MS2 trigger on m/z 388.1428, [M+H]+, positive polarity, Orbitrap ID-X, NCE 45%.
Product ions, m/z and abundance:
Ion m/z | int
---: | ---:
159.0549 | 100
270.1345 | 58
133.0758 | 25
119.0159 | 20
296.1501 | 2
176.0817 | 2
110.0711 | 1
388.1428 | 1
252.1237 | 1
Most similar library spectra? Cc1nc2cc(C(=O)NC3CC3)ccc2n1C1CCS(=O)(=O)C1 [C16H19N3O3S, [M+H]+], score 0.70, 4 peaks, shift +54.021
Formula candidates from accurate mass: C11H15F6N9 (+0.2 ppm), C19H14FN9 (-0.2 ppm), C18H21N5O3S (-2.5 ppm); 56 CHNOPSFCl formulas within 5 ppm
Composition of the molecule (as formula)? C18H21N5O3S
Assign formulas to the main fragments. 270.1345 C14H16N5O+, 133.0758 C8H9N2+, 119.0159 C4H7O2S+
SMILES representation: Cc1nn(C2CCS(=O)(=O)C2)c(C)c1NC(=O)c1ccc2c(c1)ncn2C
